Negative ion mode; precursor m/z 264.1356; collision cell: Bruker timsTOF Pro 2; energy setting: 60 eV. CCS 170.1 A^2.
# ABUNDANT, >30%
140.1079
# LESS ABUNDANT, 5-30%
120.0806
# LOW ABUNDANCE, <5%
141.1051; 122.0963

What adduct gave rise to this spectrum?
[M-H]-
Ion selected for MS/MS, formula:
C13H18N3O3-
Can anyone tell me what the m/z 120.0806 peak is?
C8H10N-
Neutral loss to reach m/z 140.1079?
C5H4N2O2
Chemical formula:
C13H19N3O3
How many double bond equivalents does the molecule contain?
6
List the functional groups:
carboxylic acid, amide, pyrazole
Structure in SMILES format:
CC1CCCC(C(=O)Nc2ccn(CC(=O)O)n2)C1
